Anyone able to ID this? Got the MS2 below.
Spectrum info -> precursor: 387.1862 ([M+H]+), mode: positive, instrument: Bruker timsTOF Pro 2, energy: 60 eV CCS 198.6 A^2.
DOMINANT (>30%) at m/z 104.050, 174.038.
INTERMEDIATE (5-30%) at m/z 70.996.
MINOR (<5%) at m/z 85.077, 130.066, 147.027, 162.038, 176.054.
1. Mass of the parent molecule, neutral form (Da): 386.1776
2. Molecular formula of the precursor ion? C20H27N4O2S+
3. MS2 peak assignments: 174.038 C10H8NS+
4. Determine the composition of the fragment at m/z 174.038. C10H8NS+
5. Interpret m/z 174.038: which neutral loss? C10H19N3O2
6. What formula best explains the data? C20H26N4O2S
7. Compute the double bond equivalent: 10
8. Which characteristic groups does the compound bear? tertiary amine, urea, benzene ring, piperazine, thiazole
9. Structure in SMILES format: O=C(NC1CCCOC1)N1CCN(Cc2csc(-c3ccccc3)n2)CC1
